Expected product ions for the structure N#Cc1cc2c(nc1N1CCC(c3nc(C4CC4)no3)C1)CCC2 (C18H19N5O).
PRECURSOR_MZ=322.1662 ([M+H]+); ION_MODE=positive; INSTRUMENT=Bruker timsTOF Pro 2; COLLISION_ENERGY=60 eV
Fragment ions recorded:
**tall** 116.0507 / 143.0616 / 172.0880 / 195.0917 / 196.0899 / 210.1034 / 222.1037
